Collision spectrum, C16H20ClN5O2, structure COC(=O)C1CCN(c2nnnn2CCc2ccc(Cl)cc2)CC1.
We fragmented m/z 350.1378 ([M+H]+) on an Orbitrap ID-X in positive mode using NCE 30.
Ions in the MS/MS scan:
Dominant (over 30%): m/z 139.0310 [C8H8Cl+] 169.0974
Intermediate (5 to 30%): m/z 109.0761 290.1175 [C14H17ClN5+]
Minor (up to 5%): m/z 82.0651 [C5H8N+] 103.0543 [C8H7+] 112.0757 [C6H10NO+] 137.0712 142.0864 [C7H12NO2+] 144.1021 [C7H14NO2+] 155.0816 318.1124 [C15H17ClN5O+]
